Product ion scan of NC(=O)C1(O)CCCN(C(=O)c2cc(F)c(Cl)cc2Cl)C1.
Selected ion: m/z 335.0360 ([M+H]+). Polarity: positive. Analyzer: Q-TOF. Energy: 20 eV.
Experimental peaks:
(127.0877;7) (C6H11N2O+)
(190.9471;34) (C7H2Cl2FO+)
(274.0199;4) (C12H11Cl2FNO+)
(290.0151;100) (C12H11Cl2FNO2+)
(317.0260;8) (C13H12Cl2FN2O2+)
(335.0363;54) (C13H14Cl2FN2O3+)
CCS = 167.8
